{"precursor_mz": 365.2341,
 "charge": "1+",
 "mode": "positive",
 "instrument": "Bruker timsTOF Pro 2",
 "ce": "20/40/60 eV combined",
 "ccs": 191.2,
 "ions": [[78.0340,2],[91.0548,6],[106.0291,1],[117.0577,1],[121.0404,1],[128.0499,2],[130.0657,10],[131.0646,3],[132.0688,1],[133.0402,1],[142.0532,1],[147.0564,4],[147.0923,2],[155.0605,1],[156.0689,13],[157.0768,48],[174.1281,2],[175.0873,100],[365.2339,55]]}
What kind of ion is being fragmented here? [M+H]+. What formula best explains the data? C22H28N4O. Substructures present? amide; tertiary amine; benzene ring; pyridine; piperidine; pyrrolidine. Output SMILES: O=C(NC1CCN(Cc2ccccc2)CC1)c1cccnc1N1CCCC1. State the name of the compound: N-(1-benzylpiperidin-4-yl)-2-(pyrrolidin-1-yl)pyridine-3-carboxamide.
